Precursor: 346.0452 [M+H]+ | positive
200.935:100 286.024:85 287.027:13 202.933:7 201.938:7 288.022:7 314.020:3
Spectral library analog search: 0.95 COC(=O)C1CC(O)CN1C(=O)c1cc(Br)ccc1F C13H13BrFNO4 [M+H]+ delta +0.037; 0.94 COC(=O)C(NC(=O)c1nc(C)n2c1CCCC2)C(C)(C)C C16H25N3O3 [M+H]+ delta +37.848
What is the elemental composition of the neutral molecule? C14H17BrFNO3
Product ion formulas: 314.020 C13H14BrFNO2+; 286.024 C12H14BrFNO+; 200.935 C7H3BrFO+
Substructure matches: ester, amide, methoxy, benzene ring, aryl fluoride, aryl bromide
Q: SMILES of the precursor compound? CCC(C)C(NC(=O)c1ccc(F)cc1Br)C(=O)OC
Instrument: Bruker timsTOF Pro 2
CE: 20 eV
CCS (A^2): 163.8
